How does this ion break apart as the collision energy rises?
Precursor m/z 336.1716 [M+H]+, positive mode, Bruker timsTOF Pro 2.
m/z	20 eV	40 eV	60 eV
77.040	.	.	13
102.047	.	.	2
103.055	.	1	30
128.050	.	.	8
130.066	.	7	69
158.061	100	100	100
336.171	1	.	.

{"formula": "C20H21N3O2", "smiles": "Cn1cc(C(=O)N2CCN(c3ccccc3O)CC2)c2ccccc21"}
